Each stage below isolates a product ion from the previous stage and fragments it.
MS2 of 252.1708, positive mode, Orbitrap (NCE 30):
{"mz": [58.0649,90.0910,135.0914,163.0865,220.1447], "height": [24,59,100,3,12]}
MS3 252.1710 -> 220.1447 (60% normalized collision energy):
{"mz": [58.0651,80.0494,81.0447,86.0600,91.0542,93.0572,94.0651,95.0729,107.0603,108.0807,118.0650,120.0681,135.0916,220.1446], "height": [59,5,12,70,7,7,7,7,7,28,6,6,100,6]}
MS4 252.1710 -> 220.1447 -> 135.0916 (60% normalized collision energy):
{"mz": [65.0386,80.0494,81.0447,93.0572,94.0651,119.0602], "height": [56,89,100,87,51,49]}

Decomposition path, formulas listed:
C13H22N3O2+ -(CH4O)-> C12H18N3O+ -(C4H7NO)-> C8H11N2+
- Ion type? [M+H]+
- Elemental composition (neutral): C13H21N3O2
- Connectivity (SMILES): COCCN(C)C(=O)C1CC(C)Cc2cn[nH]c21
